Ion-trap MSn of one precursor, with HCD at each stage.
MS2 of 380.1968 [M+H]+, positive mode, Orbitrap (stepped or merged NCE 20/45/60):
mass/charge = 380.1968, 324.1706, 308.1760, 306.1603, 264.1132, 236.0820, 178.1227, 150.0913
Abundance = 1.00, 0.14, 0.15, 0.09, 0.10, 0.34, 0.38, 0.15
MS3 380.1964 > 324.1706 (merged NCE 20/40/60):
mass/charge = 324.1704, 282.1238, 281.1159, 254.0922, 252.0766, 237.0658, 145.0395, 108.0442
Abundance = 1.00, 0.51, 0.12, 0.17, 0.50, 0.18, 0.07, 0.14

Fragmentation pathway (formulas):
C22H26N3O3+ -(C3H4O)-> C19H22N3O2+
FORMULA	C22H25N3O3
SMILES	CCCN(c1ccc(OCC)cc1)c1nc(C(=O)OCC)nc2ccccc12
